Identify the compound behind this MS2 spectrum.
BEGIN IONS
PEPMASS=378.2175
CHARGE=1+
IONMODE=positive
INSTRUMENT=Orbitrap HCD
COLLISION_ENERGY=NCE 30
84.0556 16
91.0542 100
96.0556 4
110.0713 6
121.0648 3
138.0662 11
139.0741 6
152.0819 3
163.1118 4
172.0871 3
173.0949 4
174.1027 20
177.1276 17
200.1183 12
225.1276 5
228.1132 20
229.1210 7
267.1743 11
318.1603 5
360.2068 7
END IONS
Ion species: [M+H]+
Proposed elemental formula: C23H27N3O2
Q: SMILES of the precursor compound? Cc1ccc(C(C)C)c(OC(C)C(=O)Nc2ccnn2Cc2ccccc2)c1
